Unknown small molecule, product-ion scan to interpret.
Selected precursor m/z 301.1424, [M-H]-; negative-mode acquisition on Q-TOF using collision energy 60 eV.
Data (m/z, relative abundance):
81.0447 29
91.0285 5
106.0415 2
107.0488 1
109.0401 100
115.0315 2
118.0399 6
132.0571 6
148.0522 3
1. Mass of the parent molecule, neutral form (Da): 302.1491
2. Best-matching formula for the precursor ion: C14H17N6O2-
3. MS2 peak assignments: 132.0571 C7H6N3-, 118.0399 C6H4N3-, 109.0401 C5H5N2O-, 91.0285 C5H3N2-, 81.0447 C4H5N2-
4. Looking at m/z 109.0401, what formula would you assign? C5H5N2O-
5. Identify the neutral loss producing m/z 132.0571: C7H11N3O2
6. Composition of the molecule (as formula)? C14H18N6O2
7. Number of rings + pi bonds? 9
8. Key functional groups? amide; tertiary amine; piperazine; imidazole; pyrimidine
9. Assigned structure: Cc1cc(C(=O)N2CCN(C)C(c3ncc[nH]3)C2)nc(O)n1
